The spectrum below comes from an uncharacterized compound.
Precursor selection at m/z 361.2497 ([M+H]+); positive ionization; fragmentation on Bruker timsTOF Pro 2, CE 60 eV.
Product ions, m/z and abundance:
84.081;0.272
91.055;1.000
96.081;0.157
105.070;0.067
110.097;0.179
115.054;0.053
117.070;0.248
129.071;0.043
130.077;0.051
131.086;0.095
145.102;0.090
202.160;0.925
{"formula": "C21H32N2O3", "smiles": "CC(C)CC(NC(=O)C(C)N1CCC(Cc2ccccc2)CC1)C(=O)O"}
